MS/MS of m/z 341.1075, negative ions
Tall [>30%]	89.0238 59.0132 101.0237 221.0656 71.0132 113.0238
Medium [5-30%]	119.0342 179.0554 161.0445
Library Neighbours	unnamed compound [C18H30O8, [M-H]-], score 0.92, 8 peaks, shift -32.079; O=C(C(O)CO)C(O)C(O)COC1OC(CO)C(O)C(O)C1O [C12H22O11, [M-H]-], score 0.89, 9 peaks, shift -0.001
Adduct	[M-H]-
Neutral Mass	342.1162
Candidate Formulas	C11H24Cl2N6S (-3.6 ppm), C12H22O11 (-4.2 ppm), C10H20F5N2O3P (+4.7 ppm); 38 CHNOPSFCl formulas within 5 ppm
Formula	C12H22O11
Class	Organic oxygen compounds > Organooxygen compounds
Name	melibiose
Smiles	C(OC1OC(CO)C(O)C(O)C1O)C1OC(O)C(O)C(O)C1O
Instrument	Orbitrap ID-X
Collision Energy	30% (normalized)
